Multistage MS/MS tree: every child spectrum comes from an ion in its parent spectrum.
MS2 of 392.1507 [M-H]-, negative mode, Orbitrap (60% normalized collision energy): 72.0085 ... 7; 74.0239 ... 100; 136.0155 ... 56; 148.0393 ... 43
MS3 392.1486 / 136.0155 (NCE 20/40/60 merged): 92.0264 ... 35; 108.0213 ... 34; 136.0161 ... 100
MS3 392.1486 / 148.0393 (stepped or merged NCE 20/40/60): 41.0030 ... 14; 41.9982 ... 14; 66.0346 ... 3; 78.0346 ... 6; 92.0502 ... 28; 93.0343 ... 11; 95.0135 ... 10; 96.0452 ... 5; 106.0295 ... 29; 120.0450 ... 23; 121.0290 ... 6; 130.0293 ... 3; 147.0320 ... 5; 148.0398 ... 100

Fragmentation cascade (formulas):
C23H22NO5-, minus C15H16O3 gives C8H6NO2-
formula: C23H23NO5
smiles: NC(C(=O)O)C(O)c1ccc(OCc2ccccc2)c(OCc2ccccc2)c1
